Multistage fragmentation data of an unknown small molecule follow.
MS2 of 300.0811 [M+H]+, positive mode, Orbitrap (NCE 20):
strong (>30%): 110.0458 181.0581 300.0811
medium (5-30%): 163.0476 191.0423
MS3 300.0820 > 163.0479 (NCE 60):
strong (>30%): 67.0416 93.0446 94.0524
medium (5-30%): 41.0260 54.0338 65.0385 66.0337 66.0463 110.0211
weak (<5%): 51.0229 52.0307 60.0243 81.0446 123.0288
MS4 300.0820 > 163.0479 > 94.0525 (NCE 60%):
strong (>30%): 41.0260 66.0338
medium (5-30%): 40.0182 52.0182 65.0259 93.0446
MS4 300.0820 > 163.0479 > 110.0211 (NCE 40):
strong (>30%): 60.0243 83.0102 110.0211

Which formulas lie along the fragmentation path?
C10H9F3N7O+ -(C4H3N5O)-> C6H6F3N2+ -(CF3)-> C5H6N2+
C10H9F3N7O+ -(C4H3N5O)-> C6H6F3N2+ -(C3H3N)-> C3H3F3N+
Formula: C10H8F3N7O
Smiles: FC(F)(F)Cn1ccc(Cc2nc(-c3ncn[nH]3)no2)n1
